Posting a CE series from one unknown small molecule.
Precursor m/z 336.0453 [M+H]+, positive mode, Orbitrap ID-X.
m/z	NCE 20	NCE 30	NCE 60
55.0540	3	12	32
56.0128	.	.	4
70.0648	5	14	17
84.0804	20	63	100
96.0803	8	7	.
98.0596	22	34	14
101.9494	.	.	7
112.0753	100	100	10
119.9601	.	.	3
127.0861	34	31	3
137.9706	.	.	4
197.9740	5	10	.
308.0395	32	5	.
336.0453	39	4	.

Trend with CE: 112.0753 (C6H10NO+) dominant early, 84.0804 (C5H10N+) dominant late.
- Formula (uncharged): C13H14BrN5O
- Proposed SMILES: O=C(Cn1nnc(-c2ccc(Br)cc2)n1)N1CCCC1
